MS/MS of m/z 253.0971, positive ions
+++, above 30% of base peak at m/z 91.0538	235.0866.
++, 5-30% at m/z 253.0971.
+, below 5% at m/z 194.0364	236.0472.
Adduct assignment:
[M+H]+
Neutral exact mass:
252.0899
Possible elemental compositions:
C15H12N2O2 (-0.2 ppm), C7H13F5N2O2 (+0.4 ppm), C6H14FN6O2P (-0.7 ppm), C7H16N4O4S (+2.4 ppm), C12H13FN2O3 (-4.7 ppm); 12 CHNOPSFCl formulas within 5 ppm
Deduce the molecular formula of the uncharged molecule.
C15H12N2O2
Fragment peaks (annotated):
235.0866 C15H11N2O+; 91.0538 C7H7+
Do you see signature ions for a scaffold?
91.0538 = benzyl/tropylium
Compound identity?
1-Benzyl-1H-indazole-3-carboxylic acid
Inferred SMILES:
O=C(O)c1nn(Cc2ccccc2)c2ccccc12
Instrument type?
Orbitrap ID-X
Collision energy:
NCE 20
